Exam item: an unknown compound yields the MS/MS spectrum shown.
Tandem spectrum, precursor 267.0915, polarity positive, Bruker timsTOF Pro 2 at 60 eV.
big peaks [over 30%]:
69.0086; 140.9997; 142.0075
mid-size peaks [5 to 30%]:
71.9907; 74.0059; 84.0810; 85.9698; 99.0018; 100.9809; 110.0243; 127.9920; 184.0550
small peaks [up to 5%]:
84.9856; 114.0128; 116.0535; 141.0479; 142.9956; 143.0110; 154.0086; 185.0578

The [M+H]+ assignment implies a neutral mass of 267.0915 - 1.0073 = 266.0842 Da.
Only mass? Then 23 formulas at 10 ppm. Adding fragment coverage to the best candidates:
C11H14N4O2S +1.8 ppm, 100%
C8H15FN4O3S -2.5 ppm, 87%
C9H16FN2O4P +4.0 ppm, 83%
C9H19N2O3PS -4.4 ppm, 99%
C8H12F2N4O4 +5.9 ppm, 84%
Formula C11H14N4O2S matches the most product ion signal (+1.8 ppm, 7 rings plus double bonds).
Interpreting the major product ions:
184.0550 C7H10N3OS+, loss of C4H5NO
142.0075 C4H4N3OS+, loss of C7H11NO
127.9920 C3H2N3OS+, loss of C8H13NO
110.0243 C5H4NO2+, loss of C6H11N3S
99.0018 C3H3N2S+, loss of C8H12N2O2
Candidate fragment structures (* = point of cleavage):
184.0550 *C(=O)Nc1nnc(CC(C)C)s1
142.0075 *Cc1nnc(NC(*)=O)s1
127.9920 *C(=O)Nc1nnc(*)s1
110.0243 *C(=O)c1cc(C)on1
Taken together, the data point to Cc1cc(C(=O)Nc2nnc(CC(C)C)s2)no1 (C11H14N4O2S).
